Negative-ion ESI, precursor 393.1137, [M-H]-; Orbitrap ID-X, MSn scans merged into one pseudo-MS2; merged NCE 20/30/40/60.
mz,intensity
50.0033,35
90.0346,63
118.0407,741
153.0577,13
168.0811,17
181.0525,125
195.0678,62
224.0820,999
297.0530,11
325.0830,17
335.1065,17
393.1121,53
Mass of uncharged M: 394.1212. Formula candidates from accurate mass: C9H22ClF2N8O3P (+0.2 ppm), C19H18N6O2S (-0.6 ppm), C17H24ClFO7 (+3.9 ppm), C12H20F5N4O3P (+4.2 ppm); 88 CHNOPSFCl formulas within 5 ppm. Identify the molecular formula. C19H18N6O2S. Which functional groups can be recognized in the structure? amide, benzene ring. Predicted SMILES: CCc1nnc(NC(=O)COc2ccc(C)cc2-n2nc3ccccc3n2)s1. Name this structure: 2-[2-(2H-1,2,3-benzotriazol-2-yl)-4-methylphenoxy]-N-(5-ethyl-1,3,4-thiadiazol-2-yl)acetamide.
